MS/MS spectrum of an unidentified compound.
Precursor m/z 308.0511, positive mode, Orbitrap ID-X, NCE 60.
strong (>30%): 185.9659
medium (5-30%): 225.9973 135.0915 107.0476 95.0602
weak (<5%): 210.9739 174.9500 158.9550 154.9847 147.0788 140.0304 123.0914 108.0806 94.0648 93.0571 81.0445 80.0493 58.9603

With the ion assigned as [M+H]+, the free molecule has mass 308.0511 - 1.0073 = 307.0438.
The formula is C12H14BrN5 (+1.8 ppm, RDBE 8).
Diagnostic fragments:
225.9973 C8H9BrN3+, loss of C4H6N2
185.9659 C5H5BrN3+, loss of C7H10N2
135.0915 C8H11N2+, loss of C4H4BrN3
107.0476 C5H5N3+, loss of C7H10BrN2
95.0602 C5H7N2+, loss of C7H8BrN3
Fragment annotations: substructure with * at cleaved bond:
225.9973 *CC1CN(c2ncc(Br)cn2)C1
135.0915 *CC(C*)Cn1cc(C)cn1
95.0602 *Cn1cc(C)cn1
Hence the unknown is Cc1cnn(CC2CN(c3ncc(Br)cn3)C2)c1, corresponding to C12H14BrN5.
